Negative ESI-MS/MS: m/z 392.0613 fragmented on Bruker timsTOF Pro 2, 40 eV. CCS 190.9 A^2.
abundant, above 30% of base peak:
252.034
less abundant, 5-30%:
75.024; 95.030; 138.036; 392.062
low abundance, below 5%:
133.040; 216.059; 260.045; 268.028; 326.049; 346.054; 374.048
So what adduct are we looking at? [M-H]-. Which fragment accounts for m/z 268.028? C14H7ClN3O-. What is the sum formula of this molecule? C21H13ClFN3O2. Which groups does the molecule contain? amide, phenol, benzene ring, aryl fluoride, aryl chloride. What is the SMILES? O=C(Nc1ccc(Cl)cc1-c1nc2ccccc2nc1O)c1ccc(F)cc1.
